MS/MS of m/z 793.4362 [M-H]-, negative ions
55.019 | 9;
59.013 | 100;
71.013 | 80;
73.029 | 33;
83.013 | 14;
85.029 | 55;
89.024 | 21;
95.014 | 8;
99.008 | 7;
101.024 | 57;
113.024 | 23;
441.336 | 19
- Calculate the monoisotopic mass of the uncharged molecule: 794.4453
- Anyone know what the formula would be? C42H66O14
- Identify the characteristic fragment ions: 113.024 = hexuronic-acid or hexose ring fragment; 59.013 = acetate or sugar cross-ring ion
- To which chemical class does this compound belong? Terpene glycosides
- Pathway/superclass/class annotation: Terpenoids > Triterpenoids > Ursane and Taraxastane triterpenoids
- Which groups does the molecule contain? carboxylic acid, alcohol, glycoside
- Any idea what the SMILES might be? CC1CCC2(C(=O)O)CCC3(C(=O)O)C(=CCC4C5(C)CCC(OC6OC(C)C(OC7OC(CO)C(O)C(O)C7O)C(O)C6O)C(C)(C)C5CCC43C)C2C1C
- Known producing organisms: Adina rubella
- Instrument: Orbitrap ID-X
- Which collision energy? 60% (normalized)
